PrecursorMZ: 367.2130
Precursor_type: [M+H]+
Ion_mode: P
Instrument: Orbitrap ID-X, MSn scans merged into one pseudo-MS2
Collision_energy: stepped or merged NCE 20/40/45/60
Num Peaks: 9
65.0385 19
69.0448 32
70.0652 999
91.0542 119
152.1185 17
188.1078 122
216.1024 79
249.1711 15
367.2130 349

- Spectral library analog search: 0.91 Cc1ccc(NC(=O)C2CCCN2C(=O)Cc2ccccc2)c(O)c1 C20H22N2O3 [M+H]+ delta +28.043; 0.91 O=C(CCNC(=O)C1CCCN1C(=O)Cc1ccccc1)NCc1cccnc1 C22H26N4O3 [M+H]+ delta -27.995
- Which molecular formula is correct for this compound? C21H26N4O2
- Write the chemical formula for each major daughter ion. 216.1024 C13H14NO2+, 188.1078 C12H14NO+, 91.0542 C7H7+, 70.0652 C4H8N+, 69.0448 C3H5N2+
- Informative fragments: 91.0542 = benzyl/tropylium, 70.0652 = pyrrolinium (proline/pyrrolidine immonium)
- What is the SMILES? O=C(C1CCCN1C(=O)Cc1ccccc1)N1CCC(n2ccnc2)CC1
